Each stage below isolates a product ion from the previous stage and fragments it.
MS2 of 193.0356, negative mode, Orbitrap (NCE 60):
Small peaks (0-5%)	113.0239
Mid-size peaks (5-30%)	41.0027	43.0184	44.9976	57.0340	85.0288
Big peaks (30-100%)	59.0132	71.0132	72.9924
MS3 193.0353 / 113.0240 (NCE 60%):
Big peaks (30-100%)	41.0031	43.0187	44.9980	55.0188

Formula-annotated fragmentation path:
C6H9O7-, minus CH4O4 gives C5H5O3-
1. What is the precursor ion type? [M-H]-
2. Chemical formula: C6H10O7
3. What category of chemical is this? Organic oxygen compounds > Organooxygen compounds > Carbohydrates and carbohydrate conjugates
4. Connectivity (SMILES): O=C(O)C1OC(O)C(O)C(O)C1O
5. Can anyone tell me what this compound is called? D-GalA
6. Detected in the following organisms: Solanum lycopersicum, Eremurus turkestanicus, Eremurus roseolus, among others
